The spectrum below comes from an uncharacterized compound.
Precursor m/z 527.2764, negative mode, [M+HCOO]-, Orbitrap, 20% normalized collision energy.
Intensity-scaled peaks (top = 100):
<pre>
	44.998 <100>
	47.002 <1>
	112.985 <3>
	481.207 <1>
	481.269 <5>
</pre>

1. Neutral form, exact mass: 482.2781
2. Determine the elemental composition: C28H38N2O5
3. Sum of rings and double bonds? 11
4. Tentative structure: CCOc1cc(CNC(=O)C2CCCN(C(=O)c3cc(C)cc(C)c3)C2)cc(OCC)c1OCC
